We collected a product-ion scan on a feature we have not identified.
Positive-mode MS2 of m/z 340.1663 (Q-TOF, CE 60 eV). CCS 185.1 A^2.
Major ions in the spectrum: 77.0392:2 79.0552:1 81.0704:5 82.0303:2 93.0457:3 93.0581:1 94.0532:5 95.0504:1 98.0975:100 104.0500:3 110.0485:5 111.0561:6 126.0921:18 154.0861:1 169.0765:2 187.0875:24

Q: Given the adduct [M+H]+, what is the neutral mass? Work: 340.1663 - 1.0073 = 339.1590 Da.
With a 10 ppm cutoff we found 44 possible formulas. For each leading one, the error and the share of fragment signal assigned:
C12H21N9OS +0.1 ppm, 98%
C16H22FN3O4 -1.2 ppm, 98%
C19H21N3O3 +2.2 ppm, 98%
C13H22N7O2P +5.2 ppm, 99%
C12H18FN9O2 +6.7 ppm, 100%
Result: C19H21N3O3 (+2.2 ppm, RDBE 11). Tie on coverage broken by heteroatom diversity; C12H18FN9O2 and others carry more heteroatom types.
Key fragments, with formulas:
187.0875 C11H11N2O+, loss of C8H11NO2
126.0921 C7H12NO+, loss of C12H10N2O2
111.0561 C5H7N2O+, loss of C14H15NO2
110.0485 C5H6N2O+, loss of C14H16NO2
98.0975 C6H12N+, loss of C13H10N2O3
94.0532 C5H6N2+, loss of C14H16NO3
81.0704 C6H9+, loss of C13H13N3O3
Pieces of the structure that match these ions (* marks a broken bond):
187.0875 *Nc1cnccc1Oc1ccccc1
126.0921 *CN1CCCCCC1=O
111.0561 *Nc1cnccc1O*
110.0485 *Nc1cnccc1O*
Compound: O=C(CN1CCCCCC1=O)Nc1cnccc1Oc1ccccc1; Formula: C19H21N3O3
